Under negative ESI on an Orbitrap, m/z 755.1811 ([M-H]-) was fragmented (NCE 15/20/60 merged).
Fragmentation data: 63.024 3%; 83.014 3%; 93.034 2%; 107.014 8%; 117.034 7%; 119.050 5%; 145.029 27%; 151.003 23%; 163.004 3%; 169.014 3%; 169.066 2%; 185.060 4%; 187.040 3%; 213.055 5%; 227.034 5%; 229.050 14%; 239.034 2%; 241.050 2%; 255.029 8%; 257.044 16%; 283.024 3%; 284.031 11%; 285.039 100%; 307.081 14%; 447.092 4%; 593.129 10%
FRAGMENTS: 307.081 C15H15O7-; 285.039 C15H9O6-; 257.044 C14H9O5-; 151.003 C7H3O4-; 145.029 C9H5O2-
DIAGNOSTIC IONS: 151.003 = flavonoid A-ring RDA ion (1,3A-)
FORMULA: C36H36O18
SMILES: O=C(C=Cc1ccc(O)cc1)OC1C(Oc2c(-c3ccc(O)cc3)oc3cc(OC4OC(CO)C(O)C(O)C4O)cc(O)c3c2=O)OC(CO)C(O)C1O
REPORTED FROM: Ononis vaginalis, Allium victorialis
